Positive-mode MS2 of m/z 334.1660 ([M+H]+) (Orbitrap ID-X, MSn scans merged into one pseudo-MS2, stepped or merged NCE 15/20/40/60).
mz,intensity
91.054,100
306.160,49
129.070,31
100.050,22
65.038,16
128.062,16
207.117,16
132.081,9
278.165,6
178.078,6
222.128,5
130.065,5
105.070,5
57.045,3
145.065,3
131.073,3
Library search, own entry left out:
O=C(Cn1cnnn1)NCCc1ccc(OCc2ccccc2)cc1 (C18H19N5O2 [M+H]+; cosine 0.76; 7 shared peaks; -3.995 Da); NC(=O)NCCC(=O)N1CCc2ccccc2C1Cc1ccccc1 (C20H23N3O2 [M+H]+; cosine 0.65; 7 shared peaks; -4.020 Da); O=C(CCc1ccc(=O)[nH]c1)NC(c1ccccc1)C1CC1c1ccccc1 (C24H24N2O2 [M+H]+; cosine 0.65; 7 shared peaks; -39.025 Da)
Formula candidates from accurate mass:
C19H19N5O (-0.7 ppm), C10H25ClFN5O4 (+2.4 ppm), C18H23NO5 (+3.3 ppm); 17 CHNOPSFCl formulas within 5 ppm
What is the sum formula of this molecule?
C19H19N5O
Best-matching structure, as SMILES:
O=C(Cn1cnnn1)N1CCc2ccccc2C1Cc1ccccc1
